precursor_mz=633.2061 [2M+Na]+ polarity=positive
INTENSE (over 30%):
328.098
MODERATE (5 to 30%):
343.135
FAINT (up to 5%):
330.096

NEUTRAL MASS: 305.1086
FORMULA: C16H19NO3S
INSTRUMENT: Bruker timsTOF Pro 2
COLLISION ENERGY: 20 eV
CCS: 244.4
